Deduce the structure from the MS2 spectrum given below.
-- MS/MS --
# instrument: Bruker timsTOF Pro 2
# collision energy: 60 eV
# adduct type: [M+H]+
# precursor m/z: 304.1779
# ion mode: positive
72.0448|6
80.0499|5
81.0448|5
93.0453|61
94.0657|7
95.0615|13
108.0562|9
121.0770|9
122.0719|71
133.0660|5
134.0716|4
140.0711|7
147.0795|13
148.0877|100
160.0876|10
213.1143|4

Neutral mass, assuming [M+H]+: 304.1779 - 1.0073 = 303.1706 Da.
My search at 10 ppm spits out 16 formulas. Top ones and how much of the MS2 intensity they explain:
C12H22FN5O3 -0.1 ppm, 95%
C15H21N5O2 +3.6 ppm, 100%
C10H21F4N5O +7.9 ppm, 84%
C10H19F2N9 -8.3 ppm, 94%
C20H21N3 -9.6 ppm, 93%
Fragment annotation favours C15H21N5O2, with a +3.6 ppm error and RDBE of 8.
Major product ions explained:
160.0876 C9H10N3+, loss of C6H12N2O2
148.0877 C8H10N3+, loss of C7H12N2O2
122.0719 C6H8N3+, loss of C9H14N2O2
121.0770 C7H9N2+, loss of C8H13N3O2
108.0562 C5H6N3+, loss of C10H16N2O2
95.0615 C5H7N2+, loss of C10H15N3O2
93.0453 C5H5N2+, loss of C10H17N3O2
Spectrum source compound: Cc1cnc(N2CC(N3CC(C(=O)N(C)C)CC3=O)C2)nc1, C15H21N5O2.
